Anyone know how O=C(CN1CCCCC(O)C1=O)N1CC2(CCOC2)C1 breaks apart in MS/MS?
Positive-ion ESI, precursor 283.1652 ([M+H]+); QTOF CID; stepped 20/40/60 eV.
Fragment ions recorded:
```text
(70.0656 8) (C4H8N+)
(85.0650 9) (C5H9O+)
(96.0804 3) (C6H10N+)
(114.0917 55) (C6H12NO+)
(142.0865 46) (C7H12NO2+)
(162.0662 5)
(170.0815 100) (C8H12NO3+)
```
Ion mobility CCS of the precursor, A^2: 168.2
